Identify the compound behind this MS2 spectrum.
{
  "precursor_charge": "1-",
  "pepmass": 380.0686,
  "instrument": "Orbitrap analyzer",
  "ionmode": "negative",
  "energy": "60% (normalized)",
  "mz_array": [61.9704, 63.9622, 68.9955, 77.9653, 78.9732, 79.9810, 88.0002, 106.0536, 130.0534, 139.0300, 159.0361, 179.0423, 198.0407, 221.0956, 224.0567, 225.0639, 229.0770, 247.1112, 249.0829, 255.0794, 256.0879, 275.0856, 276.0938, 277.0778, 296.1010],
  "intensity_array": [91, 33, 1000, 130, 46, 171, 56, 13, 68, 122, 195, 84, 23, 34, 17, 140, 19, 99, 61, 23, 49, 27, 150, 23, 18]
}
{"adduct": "[M-H]-", "precursor_ion": "C17H13F3N3O2S-", "formula": "C17H14F3N3O2S", "groups": "sulfonamide; benzene ring; pyrazole; trifluoromethyl", "name": "celecoxib", "smiles": "Cc1ccc(-c2cc(C(F)(F)F)nn2-c2ccc(S(N)(=O)=O)cc2)cc1"}
